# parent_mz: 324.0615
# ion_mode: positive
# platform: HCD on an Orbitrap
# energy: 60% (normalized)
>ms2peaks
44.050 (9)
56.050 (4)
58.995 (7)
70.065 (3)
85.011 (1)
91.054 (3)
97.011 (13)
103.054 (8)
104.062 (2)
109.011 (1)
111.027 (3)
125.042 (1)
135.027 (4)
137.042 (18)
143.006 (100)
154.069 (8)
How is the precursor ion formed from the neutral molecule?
[M+H]+
Top-ranked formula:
C16H15ClFNOS
Which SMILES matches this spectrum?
O=C(Cc1c(F)cccc1Cl)N1CCC(c2ccsc2)C1
